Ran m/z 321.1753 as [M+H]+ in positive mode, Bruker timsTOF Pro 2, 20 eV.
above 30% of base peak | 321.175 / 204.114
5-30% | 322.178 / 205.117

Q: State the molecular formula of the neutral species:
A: C16H24N4OS
Q: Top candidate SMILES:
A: Cc1nc(N2CCCC2)ccc1NC(=O)N(C)C1CCSC1
